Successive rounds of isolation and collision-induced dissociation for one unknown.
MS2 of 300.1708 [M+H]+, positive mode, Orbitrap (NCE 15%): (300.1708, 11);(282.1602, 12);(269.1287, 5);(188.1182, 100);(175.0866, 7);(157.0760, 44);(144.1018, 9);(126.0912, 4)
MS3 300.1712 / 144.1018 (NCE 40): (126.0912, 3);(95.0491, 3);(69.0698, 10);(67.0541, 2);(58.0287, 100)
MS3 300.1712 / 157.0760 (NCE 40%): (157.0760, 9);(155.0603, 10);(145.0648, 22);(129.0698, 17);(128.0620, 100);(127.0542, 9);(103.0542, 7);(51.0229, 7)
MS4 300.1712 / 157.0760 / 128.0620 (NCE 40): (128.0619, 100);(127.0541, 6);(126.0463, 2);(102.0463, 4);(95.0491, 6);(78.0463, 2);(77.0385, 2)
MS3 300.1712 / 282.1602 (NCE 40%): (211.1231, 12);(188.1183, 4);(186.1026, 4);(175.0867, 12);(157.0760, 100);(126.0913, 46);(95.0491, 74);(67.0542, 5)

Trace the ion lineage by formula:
C17H22N3O2+, minus C10H8N2 gives C7H14NO2+
C17H22N3O2+, minus C7H13NO2 gives C10H9N2+, minus HN2 gives C10H8+
C17H22N3O2+, minus H2O gives C17H20N3O+
- Candidate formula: C17H21N3O2
- SMILES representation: CN(Cc1cc(-c2ccccc2)n[nH]1)C(=O)C1(O)CCCC1
